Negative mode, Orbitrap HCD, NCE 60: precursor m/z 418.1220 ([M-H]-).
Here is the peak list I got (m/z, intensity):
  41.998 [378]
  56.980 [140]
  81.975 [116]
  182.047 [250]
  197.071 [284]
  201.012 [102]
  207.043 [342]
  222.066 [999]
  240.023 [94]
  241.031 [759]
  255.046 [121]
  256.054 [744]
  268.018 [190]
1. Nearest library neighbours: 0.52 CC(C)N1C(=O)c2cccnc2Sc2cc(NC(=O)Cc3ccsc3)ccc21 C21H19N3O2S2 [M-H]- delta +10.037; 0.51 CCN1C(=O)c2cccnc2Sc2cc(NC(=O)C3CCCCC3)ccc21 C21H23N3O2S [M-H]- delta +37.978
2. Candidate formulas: C18H22ClN7OS (-0.6 ppm), C19H25F3NO2PS (-0.7 ppm), C23H21N3O3S (-2.6 ppm), C17H26ClN3O5S (+2.6 ppm), C11H24ClF5N5O2P (+3.9 ppm); 98 CHNOPSFCl formulas within 5 ppm
3. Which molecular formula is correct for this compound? C23H21N3O3S
4. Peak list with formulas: 268.018 C13H6N3O2S-, 256.054 C13H10N3OS-, 222.066 C13H8N3O-, 182.047 C11H6N2O-, 41.998 CNO-
5. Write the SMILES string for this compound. COc1cccc(CCC(=O)Nc2ccc3c(c2)Sc2ncccc2C(=O)N3C)c1
